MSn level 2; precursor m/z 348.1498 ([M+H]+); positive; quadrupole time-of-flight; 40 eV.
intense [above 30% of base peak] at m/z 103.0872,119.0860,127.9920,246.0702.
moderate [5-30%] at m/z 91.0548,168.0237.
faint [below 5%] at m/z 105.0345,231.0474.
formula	C16H21N5O2S
smiles	n1nc(C(C)(C)c2ccccc2)sc1NC(=O)NCC(=O)NCC
